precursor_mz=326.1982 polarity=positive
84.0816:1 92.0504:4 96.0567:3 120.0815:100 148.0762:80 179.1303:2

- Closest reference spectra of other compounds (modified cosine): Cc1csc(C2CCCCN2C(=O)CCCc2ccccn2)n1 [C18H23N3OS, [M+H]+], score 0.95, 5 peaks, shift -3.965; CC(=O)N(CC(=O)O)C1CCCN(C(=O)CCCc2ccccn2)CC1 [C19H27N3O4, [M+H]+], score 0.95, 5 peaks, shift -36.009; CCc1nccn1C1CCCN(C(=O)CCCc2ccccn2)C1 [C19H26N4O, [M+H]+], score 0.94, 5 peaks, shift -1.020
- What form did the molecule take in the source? [M+H]+
- Neutral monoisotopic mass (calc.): 325.1903
- What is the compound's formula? C18H23N5O
- Top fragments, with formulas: 148.0762 C9H10NO+, 120.0815 C8H10N+, 92.0504 C6H6N+
- Identify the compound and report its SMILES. O=C(CCCc1ccccn1)N1CCC(Nc2cccnn2)CC1
- Instrument: Bruker timsTOF Pro 2
- Energy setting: 40 eV
- Collision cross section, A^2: 171.1
